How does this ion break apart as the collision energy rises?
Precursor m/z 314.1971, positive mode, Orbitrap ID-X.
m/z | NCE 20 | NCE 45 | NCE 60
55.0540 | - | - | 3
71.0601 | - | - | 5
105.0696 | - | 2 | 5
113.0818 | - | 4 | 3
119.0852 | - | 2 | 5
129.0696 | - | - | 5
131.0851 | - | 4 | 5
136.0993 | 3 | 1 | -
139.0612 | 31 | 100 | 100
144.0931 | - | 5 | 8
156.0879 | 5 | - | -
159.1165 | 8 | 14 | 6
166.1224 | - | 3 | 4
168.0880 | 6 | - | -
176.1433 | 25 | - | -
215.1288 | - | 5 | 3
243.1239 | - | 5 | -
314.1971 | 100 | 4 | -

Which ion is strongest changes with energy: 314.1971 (C17H24N5O+) at the low end, 139.0612 (C5H7N4O+) at the high end.
{"adduct": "[M+H]+", "fragments": "176.1433 C12H18N+, 159.1165 C12H15+, 139.0612 C5H7N4O+", "formula": "C17H23N5O", "smiles": "Cc1ccc(C2CCN(C(=O)Nc3nc(C)n(C)n3)C2)c(C)c1"}
